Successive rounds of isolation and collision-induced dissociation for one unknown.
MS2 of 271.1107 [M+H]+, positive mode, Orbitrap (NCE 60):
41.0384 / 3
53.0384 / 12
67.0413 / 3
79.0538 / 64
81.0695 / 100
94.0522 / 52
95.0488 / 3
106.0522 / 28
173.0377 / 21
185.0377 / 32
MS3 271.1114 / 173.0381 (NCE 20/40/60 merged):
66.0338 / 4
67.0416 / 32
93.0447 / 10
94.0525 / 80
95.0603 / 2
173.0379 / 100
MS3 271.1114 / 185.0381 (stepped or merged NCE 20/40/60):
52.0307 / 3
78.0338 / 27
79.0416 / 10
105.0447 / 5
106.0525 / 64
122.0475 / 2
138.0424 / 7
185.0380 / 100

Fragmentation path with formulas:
C12H19N2O3S+, minus C6H10O gives C6H9N2O2S+
C12H19N2O3S+, minus C5H10O gives C7H9N2O2S+
Q: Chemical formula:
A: C12H18N2O3S
Q: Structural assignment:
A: O=S(C)(=O)c1ccc(NCC2(O)CCCC2)nc1
